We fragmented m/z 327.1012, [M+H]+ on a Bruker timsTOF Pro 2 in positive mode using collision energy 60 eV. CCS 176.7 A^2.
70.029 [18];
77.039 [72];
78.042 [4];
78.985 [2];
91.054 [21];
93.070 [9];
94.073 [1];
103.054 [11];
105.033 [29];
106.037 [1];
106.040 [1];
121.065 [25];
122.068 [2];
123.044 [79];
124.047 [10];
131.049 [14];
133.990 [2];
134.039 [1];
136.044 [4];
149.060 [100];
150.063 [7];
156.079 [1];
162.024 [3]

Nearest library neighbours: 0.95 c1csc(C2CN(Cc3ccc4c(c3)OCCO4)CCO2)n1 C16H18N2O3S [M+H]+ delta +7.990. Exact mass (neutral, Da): 326.0936. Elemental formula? C14H18N2O5S. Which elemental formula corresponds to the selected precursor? C14H19N2O5S+. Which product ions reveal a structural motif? 91.054 = benzyl/tropylium, 77.039 = phenyl. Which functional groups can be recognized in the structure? sulfone, urea, benzene ring. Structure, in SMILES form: O=C(NCc1ccc2c(c1)OCCO2)N1CCS(=O)(=O)CC1.
